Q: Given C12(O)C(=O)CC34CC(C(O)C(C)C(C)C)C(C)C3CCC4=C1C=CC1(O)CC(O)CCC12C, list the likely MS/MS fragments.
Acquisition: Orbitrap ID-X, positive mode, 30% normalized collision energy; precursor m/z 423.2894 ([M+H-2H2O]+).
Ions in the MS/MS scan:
{71.0855, 31 C5H11+ / 135.0805, 31 C9H11O+ / 149.0963, 19 C10H13O+ / 163.1119, 20 C11H15O+ / 173.0965, 17 C12H13O+ / 189.0913, 21 C12H13O2+ / 191.1070, 41 C12H15O2+ / 219.1748, 53 C15H23O+ / 305.1907, 17 C22H25O+ / 323.2014, 17 C22H27O2+ / 405.2797, 100 C28H37O2+ / 423.2903, 43 C28H39O3+}
